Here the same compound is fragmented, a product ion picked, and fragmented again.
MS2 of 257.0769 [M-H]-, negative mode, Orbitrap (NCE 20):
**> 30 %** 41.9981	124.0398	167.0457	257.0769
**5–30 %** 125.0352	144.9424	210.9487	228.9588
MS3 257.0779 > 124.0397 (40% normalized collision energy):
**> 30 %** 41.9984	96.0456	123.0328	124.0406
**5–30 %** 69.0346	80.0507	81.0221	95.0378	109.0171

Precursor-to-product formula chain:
C10H13N2O6- -(C4H7NO4)-> C6H6NO2-
What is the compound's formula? C10H14N2O6
Name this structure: 5-Methyluridine
In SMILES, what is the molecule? Cc1cn(C2OC(CO)C(O)C2O)c(=O)[nH]c1=O
In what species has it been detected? Ctenodiscus crispatus
